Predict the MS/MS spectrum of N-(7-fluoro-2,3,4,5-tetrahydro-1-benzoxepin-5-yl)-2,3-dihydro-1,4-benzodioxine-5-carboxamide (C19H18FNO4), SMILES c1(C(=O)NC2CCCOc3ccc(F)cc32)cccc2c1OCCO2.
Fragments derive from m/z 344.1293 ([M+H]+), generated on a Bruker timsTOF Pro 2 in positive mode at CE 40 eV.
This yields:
strong (>30%): 109.0450 [C7H6F+] 137.0599 [C8H9O2+] 163.0392 [C9H7O3+] 165.0714 [C10H10FO+] 180.0661 [C9H10NO3+]
medium (5-30%): 117.0697 [C9H9+] 125.0401 [C7H6FO+] 137.0762 [C9H10F+]
Collision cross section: 179.5
